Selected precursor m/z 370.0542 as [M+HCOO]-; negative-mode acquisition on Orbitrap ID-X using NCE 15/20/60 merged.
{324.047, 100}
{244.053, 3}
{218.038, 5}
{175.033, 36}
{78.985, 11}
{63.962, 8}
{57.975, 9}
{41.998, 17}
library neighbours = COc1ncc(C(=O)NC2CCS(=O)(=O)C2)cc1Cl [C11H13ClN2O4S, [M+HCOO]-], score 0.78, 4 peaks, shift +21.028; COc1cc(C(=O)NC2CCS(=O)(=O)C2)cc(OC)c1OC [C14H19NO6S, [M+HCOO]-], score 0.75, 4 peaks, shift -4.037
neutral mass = 325.0555
formula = C13H15N3O3S2
fragments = 78.985 CH3O2S-; 57.975 CNS-; 41.998 CNO-
smiles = CS(=O)(=O)CCNC(=O)Nc1cc(-c2ccccc2)ns1
